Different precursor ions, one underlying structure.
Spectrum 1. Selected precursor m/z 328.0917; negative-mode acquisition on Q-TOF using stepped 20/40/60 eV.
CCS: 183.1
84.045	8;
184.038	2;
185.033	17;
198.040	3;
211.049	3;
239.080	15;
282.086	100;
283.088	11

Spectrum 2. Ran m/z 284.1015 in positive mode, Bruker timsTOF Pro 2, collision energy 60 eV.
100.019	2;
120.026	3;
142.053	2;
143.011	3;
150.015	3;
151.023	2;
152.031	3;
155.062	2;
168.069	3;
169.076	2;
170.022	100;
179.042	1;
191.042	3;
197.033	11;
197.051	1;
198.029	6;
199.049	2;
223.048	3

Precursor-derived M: 283.0935 from 328.0917 as [M+HCOO]-, 283.0942 from 284.1015 as [M+H]+.
What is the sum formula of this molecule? C13H12F3N3O. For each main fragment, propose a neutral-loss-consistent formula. from the [M+HCOO]- precursor, 282.086 C13H11F3N3O-, 239.080 C12H10F3N2-, 211.049 C10H6F3N2-, 185.033 C8H4F3N2-, 84.045 C4H6NO-. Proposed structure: N#Cc1ccc(N2CCC(C(N)=O)C2)cc1C(F)(F)F.
